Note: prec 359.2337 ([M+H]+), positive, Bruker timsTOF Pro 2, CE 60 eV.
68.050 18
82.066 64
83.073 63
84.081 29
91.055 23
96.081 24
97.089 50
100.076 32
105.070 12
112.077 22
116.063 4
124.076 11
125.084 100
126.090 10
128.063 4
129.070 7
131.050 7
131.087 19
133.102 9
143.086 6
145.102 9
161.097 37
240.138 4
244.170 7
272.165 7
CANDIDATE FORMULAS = C14H30N8OS (+0.3 ppm), C21H30N2O3 (+2.2 ppm), C15H32F2N2O5 (-4.2 ppm), C19H27FN6 (-4.7 ppm), C18H31F5O (-8.6 ppm); 29 CHNOPSFCl formulas within 10 ppm
FORMULA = C21H30N2O3
FRAGMENTS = 161.097 C11H13O+, 125.084 C7H11NO+, 97.089 C6H11N+, 83.073 C5H9N+, 82.066 C5H8N+
SMILES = C1CCC(CN2CCOCC2)N1C(=O)COc1ccc2c(c1)CCCC2
